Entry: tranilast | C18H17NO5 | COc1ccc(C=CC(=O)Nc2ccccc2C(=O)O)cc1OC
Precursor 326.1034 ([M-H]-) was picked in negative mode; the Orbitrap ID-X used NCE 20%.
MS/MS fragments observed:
mass = [144.045, 254.117, 266.081, 267.089, 282.112, 326.102];
int = [16, 12, 10, 6, 75, 100];
